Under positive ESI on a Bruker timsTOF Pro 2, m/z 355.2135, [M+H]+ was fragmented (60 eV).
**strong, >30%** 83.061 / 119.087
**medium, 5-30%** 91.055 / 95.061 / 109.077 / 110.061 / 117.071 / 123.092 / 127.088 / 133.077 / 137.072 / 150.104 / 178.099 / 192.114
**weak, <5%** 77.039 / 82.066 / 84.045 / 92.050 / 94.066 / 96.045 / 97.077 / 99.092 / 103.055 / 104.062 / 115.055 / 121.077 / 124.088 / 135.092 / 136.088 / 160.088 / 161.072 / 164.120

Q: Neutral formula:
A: C20H26N4O2
Q: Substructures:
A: amide; lactam; benzene ring; imidazole
Q: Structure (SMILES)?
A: Cc1ccc(C)c(CC(=O)NC2CCC(=O)N(C)C2c2cncn2C)c1
